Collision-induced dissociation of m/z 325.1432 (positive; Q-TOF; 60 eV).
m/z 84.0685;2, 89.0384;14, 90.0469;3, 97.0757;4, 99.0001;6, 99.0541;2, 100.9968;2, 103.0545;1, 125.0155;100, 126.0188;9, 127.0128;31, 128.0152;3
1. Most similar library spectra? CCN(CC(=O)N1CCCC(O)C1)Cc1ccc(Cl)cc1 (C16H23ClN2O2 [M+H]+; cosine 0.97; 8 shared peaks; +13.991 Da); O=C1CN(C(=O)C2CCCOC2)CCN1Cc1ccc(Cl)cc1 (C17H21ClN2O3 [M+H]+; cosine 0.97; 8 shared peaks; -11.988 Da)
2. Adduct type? [M+H]+
3. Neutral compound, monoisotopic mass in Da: 324.1353
4. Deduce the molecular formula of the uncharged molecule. C15H21ClN4O2
5. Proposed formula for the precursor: C15H22ClN4O2+
6. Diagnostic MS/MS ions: 125.0155 = chlorobenzyl
7. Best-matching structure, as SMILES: NC(=O)NC(=O)CCN1CCN(Cc2ccc(Cl)cc2)CC1
8. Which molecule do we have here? (3-{4-[(4-chlorophenyl)methyl]piperazin-1-yl}propanoyl)urea
